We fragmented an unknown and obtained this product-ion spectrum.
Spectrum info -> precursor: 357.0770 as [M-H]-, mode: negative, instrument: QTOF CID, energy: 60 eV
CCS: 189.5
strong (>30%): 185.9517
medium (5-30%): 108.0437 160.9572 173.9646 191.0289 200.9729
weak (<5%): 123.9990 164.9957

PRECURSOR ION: C16H19Cl2N2O3-
FORMULA: C16H20Cl2N2O3
RDBE: 7
GROUPS: amide; tertiary amine; benzene ring; morpholine; aryl chloride
SMILES: CC(C)(C(=O)NC1COc2c1ccc(Cl)c2Cl)N1CCOCC1
